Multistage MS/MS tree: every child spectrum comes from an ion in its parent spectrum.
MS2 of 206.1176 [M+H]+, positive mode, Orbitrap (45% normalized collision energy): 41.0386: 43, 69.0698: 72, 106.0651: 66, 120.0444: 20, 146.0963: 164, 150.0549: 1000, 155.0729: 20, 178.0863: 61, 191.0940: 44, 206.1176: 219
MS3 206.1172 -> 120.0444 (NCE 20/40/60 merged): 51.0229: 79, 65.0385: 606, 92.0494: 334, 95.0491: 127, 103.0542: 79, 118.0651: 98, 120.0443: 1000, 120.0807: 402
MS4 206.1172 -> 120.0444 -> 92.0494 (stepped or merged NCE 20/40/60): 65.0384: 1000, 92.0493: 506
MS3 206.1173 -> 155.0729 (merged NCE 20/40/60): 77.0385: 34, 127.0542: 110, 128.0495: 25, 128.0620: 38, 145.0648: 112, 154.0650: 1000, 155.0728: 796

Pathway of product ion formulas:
C12H16NO2+ -(C5H10O)-> C7H6NO+ -(CO)-> C6H6N+
C12H16NO2+ -(CH7O2)-> C11H9N+
Formula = C12H15NO2
Smiles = O=C(O)c1ccc(N2CCCCC2)cc1
